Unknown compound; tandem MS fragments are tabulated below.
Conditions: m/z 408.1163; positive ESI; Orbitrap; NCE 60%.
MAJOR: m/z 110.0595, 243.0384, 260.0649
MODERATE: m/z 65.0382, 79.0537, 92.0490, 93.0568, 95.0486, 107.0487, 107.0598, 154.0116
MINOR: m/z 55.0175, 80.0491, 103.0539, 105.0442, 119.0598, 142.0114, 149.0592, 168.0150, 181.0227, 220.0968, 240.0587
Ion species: [M+H]+
Suggest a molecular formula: C22H18FN3O2S
Structure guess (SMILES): O=C(CCOc1ccccc1)N(Cc1ccccn1)c1nc2c(F)cccc2s1
